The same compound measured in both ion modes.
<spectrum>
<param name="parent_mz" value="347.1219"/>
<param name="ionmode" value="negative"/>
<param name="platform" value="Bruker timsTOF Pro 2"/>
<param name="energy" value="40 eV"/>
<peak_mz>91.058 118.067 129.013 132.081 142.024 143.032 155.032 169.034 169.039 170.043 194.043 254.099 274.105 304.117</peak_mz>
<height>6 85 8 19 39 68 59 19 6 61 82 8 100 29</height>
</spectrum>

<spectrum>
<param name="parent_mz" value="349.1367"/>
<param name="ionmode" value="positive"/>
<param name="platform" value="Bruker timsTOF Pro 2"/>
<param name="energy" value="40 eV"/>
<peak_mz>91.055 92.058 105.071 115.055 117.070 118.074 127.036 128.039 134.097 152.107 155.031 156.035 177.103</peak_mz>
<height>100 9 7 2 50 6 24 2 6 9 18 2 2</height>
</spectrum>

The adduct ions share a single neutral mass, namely 348.1292 from 347.1219 as [M-H]-; 348.1294 from 349.1367 as [M+H]+.
Molecular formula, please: C18H18F2N2O3
Formula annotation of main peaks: from the [M-H]- precursor, 304.117 C17H16F2NO2-, 170.043 C8H6F2NO-, 155.032 C8H5F2O-, 143.032 C7H5F2O-, 142.024 C7H4F2O-
Elucidated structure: O=C(NC(CO)Cc1ccccc1)NC1COc2cc(F)cc(F)c21
